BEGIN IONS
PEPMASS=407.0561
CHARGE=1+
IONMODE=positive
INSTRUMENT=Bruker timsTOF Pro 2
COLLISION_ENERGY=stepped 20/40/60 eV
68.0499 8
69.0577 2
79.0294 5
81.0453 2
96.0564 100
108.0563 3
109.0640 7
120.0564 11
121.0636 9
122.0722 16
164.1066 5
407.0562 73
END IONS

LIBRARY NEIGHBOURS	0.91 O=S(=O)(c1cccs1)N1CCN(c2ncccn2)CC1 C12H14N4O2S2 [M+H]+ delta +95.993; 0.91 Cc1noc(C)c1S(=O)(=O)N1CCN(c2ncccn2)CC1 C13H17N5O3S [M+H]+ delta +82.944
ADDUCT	[M+H]+
NEUTRAL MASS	406.0478
CANDIDATE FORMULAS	C15H14ClF3N4O2S (+2.5 ppm), C13H17Cl2N6O3P (+2.8 ppm), C16H16ClFO9 (+5.3 ppm), C12H19ClO13 (-6.4 ppm), C11H19FN2O9S2 (-6.8 ppm); 271 CHNOPSFCl formulas within 10 ppm
FORMULA	C15H14ClF3N4O2S
FRAGMENTS	79.0294 C4H3N2+; 68.0499 C4H6N+
SMILES	O=S(=O)(c1ccc(Cl)cc1C(F)(F)F)N1CCN(c2ncccn2)CC1
